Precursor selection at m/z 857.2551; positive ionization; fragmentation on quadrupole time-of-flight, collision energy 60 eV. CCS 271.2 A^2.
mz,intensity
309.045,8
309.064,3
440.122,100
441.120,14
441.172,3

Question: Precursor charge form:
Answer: [2M+Na]+
Question: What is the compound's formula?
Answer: C18H22F3N3O3S
Question: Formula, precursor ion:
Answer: C36H44F6N6NaO6S2+
Question: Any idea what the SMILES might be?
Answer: CSCC1CCN(C(=O)NC2CCN(c3cccc(OC(F)(F)F)c3)C2=O)C1
